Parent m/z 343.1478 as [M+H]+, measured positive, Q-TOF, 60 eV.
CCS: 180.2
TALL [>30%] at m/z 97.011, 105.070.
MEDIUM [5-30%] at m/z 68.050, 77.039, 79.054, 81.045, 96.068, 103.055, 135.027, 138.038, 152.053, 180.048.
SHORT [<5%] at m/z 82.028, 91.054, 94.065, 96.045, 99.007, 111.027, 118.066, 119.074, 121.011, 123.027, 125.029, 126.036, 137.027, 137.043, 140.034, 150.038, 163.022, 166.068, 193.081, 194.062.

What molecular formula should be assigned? C19H22N2O2S. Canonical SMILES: CC(C(=O)NC1CCC(=O)N(C)C1c1cccs1)c1ccccc1. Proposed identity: N-[1-methyl-6-oxo-2-(thiophen-2-yl)piperidin-3-yl]-2-phenylpropanamide.
